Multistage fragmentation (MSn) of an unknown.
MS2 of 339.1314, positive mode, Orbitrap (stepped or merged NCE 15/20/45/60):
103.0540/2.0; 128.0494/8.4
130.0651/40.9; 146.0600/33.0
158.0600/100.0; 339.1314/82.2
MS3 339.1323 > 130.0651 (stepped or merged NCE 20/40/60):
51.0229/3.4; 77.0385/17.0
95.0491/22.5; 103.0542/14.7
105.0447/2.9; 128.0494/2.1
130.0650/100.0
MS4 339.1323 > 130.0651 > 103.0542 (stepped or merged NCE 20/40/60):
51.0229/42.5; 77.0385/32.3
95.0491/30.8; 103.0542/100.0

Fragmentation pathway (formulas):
C17H18F3N2O2+ -(C8H10F3NO2)-> C9H8N+ -(CHN)-> C8H7+
{"adduct": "[M+H]+", "formula": "C17H17F3N2O2", "smiles": "O=C(c1cnc2ccccc2c1)N1CCCC(O)(C(F)(F)F)CC1"}
